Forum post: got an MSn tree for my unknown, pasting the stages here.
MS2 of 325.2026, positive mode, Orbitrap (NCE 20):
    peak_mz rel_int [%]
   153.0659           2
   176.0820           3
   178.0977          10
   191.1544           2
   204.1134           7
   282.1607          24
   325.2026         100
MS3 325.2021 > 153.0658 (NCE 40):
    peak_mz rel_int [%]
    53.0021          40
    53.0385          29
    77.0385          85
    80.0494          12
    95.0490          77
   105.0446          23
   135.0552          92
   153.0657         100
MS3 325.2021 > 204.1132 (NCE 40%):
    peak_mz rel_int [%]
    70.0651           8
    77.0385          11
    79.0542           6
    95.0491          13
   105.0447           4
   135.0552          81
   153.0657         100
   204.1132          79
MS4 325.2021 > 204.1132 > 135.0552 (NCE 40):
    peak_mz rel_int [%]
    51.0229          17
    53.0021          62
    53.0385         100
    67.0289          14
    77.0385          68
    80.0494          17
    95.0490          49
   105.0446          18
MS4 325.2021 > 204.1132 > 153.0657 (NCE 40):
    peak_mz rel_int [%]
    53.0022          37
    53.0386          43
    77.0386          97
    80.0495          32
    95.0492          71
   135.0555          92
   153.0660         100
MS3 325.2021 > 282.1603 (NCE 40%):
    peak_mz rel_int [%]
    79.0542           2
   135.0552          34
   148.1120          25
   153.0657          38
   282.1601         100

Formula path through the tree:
C19H25N4O+ -(C8H11N)-> C11H14N3O+ -(C4H7N)-> C7H7N2O+
C19H25N4O+ -(C2H5N)-> C17H20N3O+
Q: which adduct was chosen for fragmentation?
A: [M+H]+
Q: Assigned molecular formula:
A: C19H24N4O
Q: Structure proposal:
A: Cc1cccc(N2CCN(C(=O)c3cc(C4CC4)[nH]n3)CC2)c1C
Q: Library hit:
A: 1-(3-CYCLOPROPYL-1H-PYRAZOLE-5-CARBONYL)-4-(2,3-DIMETHYLPHENYL)PIPERAZINE
